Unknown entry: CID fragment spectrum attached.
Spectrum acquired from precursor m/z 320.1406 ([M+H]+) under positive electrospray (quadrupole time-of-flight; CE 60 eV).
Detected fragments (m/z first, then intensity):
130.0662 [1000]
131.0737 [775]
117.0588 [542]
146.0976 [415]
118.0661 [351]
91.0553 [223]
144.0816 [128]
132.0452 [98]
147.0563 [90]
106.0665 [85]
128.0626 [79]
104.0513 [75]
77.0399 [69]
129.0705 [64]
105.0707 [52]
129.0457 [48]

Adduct [M+H]+ -> M = 320.1406 - 1.0073 = 319.1333 Da
Considering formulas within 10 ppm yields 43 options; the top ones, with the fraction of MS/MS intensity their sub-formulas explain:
C16H18FN3O3 +0.3 ppm, 100%
C12H17N9S +1.8 ppm, 100%
C19H17N3O2 +3.9 ppm, 100%
C14H18ClN7 +6.6 ppm, 100%
C14H15F2N7 -7.4 ppm, 100%
While C19H17N3O2 and C12H17N9S explain an equal share of the peaks, the assignment goes to C19H17N3O2 (+3.9 ppm, RDBE 13).
Candidate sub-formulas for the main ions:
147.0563 C8H7N2O+, loss of C11H11NO
146.0976 C10H12N+, loss of C9H6N2O2
144.0816 C10H10N+, loss of C9H8N2O2
132.0452 C8H6NO+, loss of C11H12N2O
131.0737 C9H9N+, loss of C10H9N2O2
130.0662 C9H8N+, loss of C10H10N2O2
118.0661 C8H8N+, loss of C11H10N2O2
117.0588 C8H7N+, loss of C11H11N2O2
91.0553 C7H7+, loss of C12H11N3O2; benzyl/tropylium
Substructures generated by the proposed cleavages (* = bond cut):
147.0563 *n1c(=O)cnc2ccccc21
131.0737 *N1c2ccccc2CC1C
130.0662 *N1c2ccccc2CC1C
118.0661 *C1Cc2ccccc2N1*
So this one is 1-[2-(2-methyl-2,3-dihydro-1H-indol-1-yl)-2-oxoethyl]-1,2-dihydroquinoxalin-2-one, C19H17N3O2, with SMILES CC1Cc2ccccc2N1C(=O)Cn1c(=O)cnc2ccccc21.
The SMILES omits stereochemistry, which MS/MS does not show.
